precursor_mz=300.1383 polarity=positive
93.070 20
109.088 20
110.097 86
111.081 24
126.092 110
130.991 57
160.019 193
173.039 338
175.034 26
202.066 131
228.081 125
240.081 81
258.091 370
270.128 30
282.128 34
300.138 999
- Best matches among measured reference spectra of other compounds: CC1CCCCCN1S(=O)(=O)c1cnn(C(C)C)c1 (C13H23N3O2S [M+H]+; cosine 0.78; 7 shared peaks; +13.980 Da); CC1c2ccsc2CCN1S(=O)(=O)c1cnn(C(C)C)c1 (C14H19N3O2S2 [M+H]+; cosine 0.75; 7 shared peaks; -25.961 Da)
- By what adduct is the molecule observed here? [M+H]+
- Which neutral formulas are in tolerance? C13H18F5NO (+0.6 ppm), C13H21N3O3S (+2.2 ppm), C15H19F2NO3 (-7.6 ppm); 30 CHNOPSFCl formulas within 10 ppm
- Molecular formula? C13H21N3O3S
- Can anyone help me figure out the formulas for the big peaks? 258.091 C10H16N3O3S+; 228.081 C9H14N3O2S+; 202.066 C7H12N3O2S+; 173.039 C6H9N2O2S+; 126.092 C7H12NO+
- What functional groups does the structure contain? sulfonamide; pyrrolidine; pyrazole
- Deduced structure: CC(C)n1cc(S(=O)(=O)N2CCC3(CCOC3)C2)cn1
- MS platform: Bruker timsTOF Pro 2
- Collision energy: 20 eV
- CCS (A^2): 171.2
